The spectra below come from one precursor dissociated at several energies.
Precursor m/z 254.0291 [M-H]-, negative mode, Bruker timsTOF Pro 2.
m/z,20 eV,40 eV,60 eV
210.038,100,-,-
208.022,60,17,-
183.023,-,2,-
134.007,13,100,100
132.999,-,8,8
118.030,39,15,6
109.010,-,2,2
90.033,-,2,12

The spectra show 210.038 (C13H8NS-) as the strongest signal at low energy, with 134.007 (C7H4NS-) taking its place at high energy.
Fragment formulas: 210.038 C13H8NS-, 208.022 C13H6NS-, 134.007 C7H4NS-
MolecularFormula: C14H9NO2S
Molecular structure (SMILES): N#Cc1ccccc1Sc1ccccc1C(=O)O
